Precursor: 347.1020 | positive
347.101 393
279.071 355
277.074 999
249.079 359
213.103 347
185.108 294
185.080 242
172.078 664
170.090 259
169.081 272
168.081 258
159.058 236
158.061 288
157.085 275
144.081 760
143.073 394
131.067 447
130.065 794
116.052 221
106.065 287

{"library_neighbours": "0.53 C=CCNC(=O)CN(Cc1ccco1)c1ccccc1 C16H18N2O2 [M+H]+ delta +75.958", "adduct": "[M+H]+", "formula": "C15H15ClN6O2", "smiles": "Cc1noc(Cl)c1CCC(=O)Nc1cccc(Cc2nn[nH]n2)c1", "instrument": "Bruker timsTOF Pro 2", "collision_energy": "stepped 20/40/60 eV", "ccs": "170.8"}
